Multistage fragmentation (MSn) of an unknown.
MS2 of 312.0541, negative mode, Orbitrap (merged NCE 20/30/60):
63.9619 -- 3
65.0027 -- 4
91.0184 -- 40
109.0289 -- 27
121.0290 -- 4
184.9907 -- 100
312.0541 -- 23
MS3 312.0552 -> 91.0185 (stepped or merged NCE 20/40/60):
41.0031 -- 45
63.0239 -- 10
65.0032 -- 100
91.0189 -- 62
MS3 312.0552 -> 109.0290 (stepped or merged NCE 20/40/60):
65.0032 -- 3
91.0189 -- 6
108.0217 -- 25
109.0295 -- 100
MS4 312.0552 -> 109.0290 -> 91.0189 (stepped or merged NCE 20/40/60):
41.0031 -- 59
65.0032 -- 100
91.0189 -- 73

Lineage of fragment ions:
C13H14NO6S- -(C7H11NO5S)-> C6H3O-
C13H14NO6S- -(C7H9NO4S)-> C6H5O2- -(H2O)-> C6H3O-
Adduct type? [M-H]-. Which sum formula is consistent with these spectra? C13H15NO6S. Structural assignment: CC1CCC(C(=O)O)N1S(=O)(=O)c1ccc2c(c1)OCO2.
